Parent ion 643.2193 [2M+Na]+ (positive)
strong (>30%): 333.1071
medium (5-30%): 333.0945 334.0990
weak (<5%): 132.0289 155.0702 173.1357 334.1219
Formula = C13H13F3N6
Rdbe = 9
Groups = pyrimidine, trifluoromethyl
Smiles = FC(F)(F)c1ccnc(N2CCn3c(nnc3C3CC3)C2)n1
Instrument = Bruker timsTOF Pro 2
Collision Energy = 40 eV
Ccs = 256.7
